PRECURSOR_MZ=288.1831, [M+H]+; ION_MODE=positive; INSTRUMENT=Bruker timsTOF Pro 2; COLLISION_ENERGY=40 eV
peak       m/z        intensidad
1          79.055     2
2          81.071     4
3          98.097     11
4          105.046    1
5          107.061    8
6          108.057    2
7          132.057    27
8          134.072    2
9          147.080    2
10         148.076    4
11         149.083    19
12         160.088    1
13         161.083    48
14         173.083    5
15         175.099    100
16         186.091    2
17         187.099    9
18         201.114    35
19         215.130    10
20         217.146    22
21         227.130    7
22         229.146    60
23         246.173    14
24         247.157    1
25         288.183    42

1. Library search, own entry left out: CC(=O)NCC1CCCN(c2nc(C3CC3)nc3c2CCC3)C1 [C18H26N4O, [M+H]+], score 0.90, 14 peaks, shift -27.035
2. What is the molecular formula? C15H21N5O
3. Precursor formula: C15H22N5O+
4. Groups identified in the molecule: amide; piperidine; pyrimidine
5. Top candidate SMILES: c1(C)nc(N2CCCC(CNC(C)=O)C2)c2cc[nH]c2n1
